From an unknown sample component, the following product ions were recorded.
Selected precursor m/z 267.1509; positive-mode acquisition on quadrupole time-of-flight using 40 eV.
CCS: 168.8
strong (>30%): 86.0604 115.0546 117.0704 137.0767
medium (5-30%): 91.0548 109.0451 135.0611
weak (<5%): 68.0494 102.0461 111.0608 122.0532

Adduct [M+H]+ -> M = 267.1509 - 1.0073 = 266.1436 Da
Searched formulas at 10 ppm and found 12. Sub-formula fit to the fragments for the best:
C14H19FN2O2 +2.1 ppm, 98%
C17H18N2O +6.4 ppm, 55%
C7H16F2N8O +7.9 ppm, 91%
Note: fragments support C14H19FN2O2 best. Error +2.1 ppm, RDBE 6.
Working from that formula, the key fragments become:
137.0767 C9H10F+, loss of C5H10N2O2
135.0611 C9H8F+, loss of C5H12N2O2
117.0704 C9H9+, loss of C5H11FN2O2
115.0546 C9H7+, loss of C5H13FN2O2
86.0604 C4H8NO+, loss of C10H12FNO
Record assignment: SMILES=Cc1ccc(C(C)NC(=O)C2CC(O)CN2)cc1F; formula=C14H19FN2O2
